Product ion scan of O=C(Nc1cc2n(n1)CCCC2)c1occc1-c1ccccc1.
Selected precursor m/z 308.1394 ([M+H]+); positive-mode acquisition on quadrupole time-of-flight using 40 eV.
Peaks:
**dominant [> 30 %]** 122.0354 164.0826 171.0453
**intermediate [5–30 %]** 115.0549 117.0706 127.0546 136.0875 145.0658 220.0858 233.0953 234.1064 235.0782 236.0829 248.0845 261.1164 262.1335 263.1231 290.1299
**minor [≤ 5 %]** 142.0656
